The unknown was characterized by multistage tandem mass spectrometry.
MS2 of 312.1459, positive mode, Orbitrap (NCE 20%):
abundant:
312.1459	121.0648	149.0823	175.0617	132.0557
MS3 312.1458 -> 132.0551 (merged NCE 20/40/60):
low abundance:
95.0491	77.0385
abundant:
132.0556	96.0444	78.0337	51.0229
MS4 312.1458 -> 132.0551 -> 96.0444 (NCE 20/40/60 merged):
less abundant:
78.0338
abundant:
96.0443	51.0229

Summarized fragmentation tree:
C16H18N5O2+ -(C9H12N2O2)-> C7H6N3+
The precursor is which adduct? [M+H]+. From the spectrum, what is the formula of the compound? C16H17N5O2. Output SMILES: COc1ccc(CNC(=O)NCc2nnc3ccccn23)cc1.
